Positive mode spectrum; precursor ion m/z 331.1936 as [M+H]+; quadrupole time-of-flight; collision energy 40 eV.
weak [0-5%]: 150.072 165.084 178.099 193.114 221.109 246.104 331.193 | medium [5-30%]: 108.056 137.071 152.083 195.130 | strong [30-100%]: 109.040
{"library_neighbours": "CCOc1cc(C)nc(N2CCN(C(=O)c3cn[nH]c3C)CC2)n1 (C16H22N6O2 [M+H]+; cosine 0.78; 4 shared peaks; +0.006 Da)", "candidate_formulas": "C20H27ClN2 (+0.1 ppm), C18H23FN4O (+2.2 ppm), C8H24F2N10S (-3.3 ppm), C8H21F3N10O (+3.4 ppm), C12H25F3N4O3 (-4.7 ppm); 29 CHNOPSFCl formulas within 10 ppm", "formula": "C18H23FN4O", "precursor_ion": "C18H24FN4O+", "groups": "amide, aniline nitrogen, benzene ring, piperazine, pyrazole, aryl fluoride", "smiles": "CCn1nc(C)cc1C(=O)N1CCN(c2cccc(F)c2)CC1C"}
